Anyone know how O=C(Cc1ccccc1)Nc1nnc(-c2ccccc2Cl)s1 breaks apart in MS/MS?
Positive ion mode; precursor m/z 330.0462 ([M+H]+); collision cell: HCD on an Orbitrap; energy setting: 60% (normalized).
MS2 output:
212.0043 (100), 75.0010 (81), 91.0541 (43), 169.9825 (39), 138.0104 (12), 153.0213 (12), 43.0291 (10), 137.0027 (9), 194.9777 (9), 47.9903 (7), 125.0152 (7), 59.9902 (6)
